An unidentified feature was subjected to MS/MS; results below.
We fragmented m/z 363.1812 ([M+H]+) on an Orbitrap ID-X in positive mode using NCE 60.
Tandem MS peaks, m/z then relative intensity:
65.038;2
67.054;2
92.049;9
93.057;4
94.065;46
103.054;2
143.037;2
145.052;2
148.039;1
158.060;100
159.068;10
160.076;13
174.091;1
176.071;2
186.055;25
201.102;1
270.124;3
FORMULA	C21H22N4O2
SMILES	COc1ccc2nccc(C(=O)N3CCN(Cc4cccnc4)CC3)c2c1
